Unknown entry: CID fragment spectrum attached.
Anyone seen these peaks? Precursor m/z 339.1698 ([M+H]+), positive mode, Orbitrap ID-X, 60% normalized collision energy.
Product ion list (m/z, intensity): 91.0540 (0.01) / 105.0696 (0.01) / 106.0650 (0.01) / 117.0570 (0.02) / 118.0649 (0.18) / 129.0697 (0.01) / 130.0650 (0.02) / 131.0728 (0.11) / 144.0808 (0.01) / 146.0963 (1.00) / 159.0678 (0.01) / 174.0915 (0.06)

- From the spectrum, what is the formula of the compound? C20H22N2O3
- What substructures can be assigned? amide; lactam; benzene ring
- Assigned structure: O=C(CN1C(=O)CCCc2ccccc21)NCCOc1ccccc1
